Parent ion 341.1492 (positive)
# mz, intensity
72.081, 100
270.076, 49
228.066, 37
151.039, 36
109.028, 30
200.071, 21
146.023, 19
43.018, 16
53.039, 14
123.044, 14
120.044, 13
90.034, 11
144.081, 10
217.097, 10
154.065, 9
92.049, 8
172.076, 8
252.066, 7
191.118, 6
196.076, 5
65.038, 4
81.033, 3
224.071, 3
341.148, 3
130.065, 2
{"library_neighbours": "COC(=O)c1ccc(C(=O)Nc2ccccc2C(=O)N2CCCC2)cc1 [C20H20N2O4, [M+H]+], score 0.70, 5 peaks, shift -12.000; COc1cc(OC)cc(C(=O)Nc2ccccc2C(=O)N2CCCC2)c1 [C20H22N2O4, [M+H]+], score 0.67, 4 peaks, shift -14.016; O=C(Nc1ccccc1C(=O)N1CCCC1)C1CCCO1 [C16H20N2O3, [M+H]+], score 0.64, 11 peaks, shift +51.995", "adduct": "[M+H]+", "neutral_mass": "340.1423", "formula": "C19H20N2O4", "fragments": "270.076 C15H12NO4+, 228.066 C13H10NO3+, 72.081 C4H10N+", "groups": "amide; benzene ring; pyrrolidine", "smiles": "Cc1cc(=O)oc(C)c1C(=O)Nc1ccccc1C(=O)N1CCCC1", "instrument": "Orbitrap ID-X, MSn scans merged into one pseudo-MS2", "collision_energy": "NCE 15/20/40/60 merged"}
